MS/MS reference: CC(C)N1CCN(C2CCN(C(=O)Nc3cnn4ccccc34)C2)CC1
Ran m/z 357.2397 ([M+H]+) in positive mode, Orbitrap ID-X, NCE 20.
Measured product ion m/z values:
{"mz_values": [160.0504, 198.1964, 224.1757, 357.2391],
 "intensity_values": [30.2, 65.9, 21.2, 100.0],
 "assignment": ["C8H6N3O+", "C11H24N3+", "C12H22N3O+", "C19H29N6O+"]}
